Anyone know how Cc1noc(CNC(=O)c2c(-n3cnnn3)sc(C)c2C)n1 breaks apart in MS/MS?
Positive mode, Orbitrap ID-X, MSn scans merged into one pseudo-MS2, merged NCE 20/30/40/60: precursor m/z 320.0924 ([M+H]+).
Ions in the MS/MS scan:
>30%: 179.0273
5-30%: 58.9949, 65.0385, 77.0385, 97.0105, 103.0542, 118.0524, 124.0214, 130.0650, 151.0323, 152.0163, 153.0479, 154.0319, 158.0599, 181.0429, 208.0540
